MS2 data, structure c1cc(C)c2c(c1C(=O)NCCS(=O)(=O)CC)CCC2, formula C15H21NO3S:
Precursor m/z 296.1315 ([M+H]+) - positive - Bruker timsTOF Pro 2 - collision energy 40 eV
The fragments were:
91.054:22[C7H7+] 115.055:4[C9H7+] 116.062:12[C9H8+] 129.070:8[C10H9+] 131.086:61[C10H11+] 159.081:100[C11H11O+]
